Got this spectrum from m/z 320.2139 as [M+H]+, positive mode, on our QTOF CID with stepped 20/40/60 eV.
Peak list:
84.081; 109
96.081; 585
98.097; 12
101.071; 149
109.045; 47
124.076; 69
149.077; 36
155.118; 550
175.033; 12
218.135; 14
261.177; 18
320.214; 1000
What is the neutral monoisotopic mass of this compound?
319.2060
Best-matching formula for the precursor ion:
C18H27FN3O+
Diagnostic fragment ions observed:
109.045 = fluorobenzyl, 84.081 = tetrahydropyridinium (piperidine type)
Which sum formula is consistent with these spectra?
C18H26FN3O
Translate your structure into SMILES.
CNC(=O)CN1CCC(NC2CC(c3ccccc3F)C2)CC1
